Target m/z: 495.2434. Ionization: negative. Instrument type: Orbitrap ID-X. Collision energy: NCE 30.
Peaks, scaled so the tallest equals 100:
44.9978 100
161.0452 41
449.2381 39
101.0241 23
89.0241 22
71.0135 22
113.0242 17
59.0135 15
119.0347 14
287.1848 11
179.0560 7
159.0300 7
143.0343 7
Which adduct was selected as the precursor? [M+HCOO]-
Predicted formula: C21H38O10
Chemical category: Terpene glycosides
Anyone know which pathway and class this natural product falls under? Terpenoids / Sesquiterpenoids
Write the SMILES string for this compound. CC(C)(OC1OC(CO)C(O)C(O)C1O)C1CCC(O)(CO)C2CC(O)C(C)(O)C2C1
Name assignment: Atractyloside B
Most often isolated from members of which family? Asteraceae
